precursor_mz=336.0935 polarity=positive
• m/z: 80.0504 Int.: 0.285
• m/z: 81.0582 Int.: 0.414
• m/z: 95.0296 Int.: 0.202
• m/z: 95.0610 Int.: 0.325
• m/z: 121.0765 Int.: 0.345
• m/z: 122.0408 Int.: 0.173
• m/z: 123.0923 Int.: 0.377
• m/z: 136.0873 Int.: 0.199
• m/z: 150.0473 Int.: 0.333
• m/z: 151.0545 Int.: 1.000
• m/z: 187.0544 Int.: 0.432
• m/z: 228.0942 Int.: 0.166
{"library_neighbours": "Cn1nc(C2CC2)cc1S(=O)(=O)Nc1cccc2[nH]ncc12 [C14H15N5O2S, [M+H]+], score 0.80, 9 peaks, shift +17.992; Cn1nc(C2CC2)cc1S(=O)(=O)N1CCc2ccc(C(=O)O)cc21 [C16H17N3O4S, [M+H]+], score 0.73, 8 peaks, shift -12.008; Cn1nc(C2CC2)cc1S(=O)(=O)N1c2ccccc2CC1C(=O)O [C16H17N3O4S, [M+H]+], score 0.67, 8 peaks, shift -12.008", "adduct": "[M+H]+", "formula": "C14H14FN5O2S", "fragments": "187.0544 C7H11N2O2S+; 150.0473 C7H5FN3+; 121.0765 C7H9N2+", "groups": "sulfonamide; benzene ring; pyrazole; aryl fluoride", "smiles": "Cn1nc(C2CC2)cc1S(=O)(=O)Nc1n[nH]c2cccc(F)c12", "instrument": "Bruker timsTOF Pro 2", "collision_energy": "40 eV", "ccs": "176.2"}
